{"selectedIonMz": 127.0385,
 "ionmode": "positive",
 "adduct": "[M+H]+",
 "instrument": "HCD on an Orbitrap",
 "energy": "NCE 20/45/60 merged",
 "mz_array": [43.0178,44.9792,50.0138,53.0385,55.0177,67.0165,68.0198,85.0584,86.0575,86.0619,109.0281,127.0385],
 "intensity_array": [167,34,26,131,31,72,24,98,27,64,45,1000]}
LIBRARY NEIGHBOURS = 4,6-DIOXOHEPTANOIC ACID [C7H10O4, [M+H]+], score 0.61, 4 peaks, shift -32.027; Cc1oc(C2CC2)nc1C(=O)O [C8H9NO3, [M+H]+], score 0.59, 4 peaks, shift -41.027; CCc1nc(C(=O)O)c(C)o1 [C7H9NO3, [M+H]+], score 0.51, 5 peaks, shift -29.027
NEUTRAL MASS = 126.0317
FORMULA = C6H6O3
SMILES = Cc1occc(=O)c1O
NAME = MALTOL
REPORTED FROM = Passiflora incarnata, Cercidiphyllum japonicum, Abies sibirica, among others
